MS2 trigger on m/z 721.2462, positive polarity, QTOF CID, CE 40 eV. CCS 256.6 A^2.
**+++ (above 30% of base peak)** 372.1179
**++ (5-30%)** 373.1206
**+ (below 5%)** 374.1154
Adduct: [2M+Na]+
Formula: C17H23N3OS2
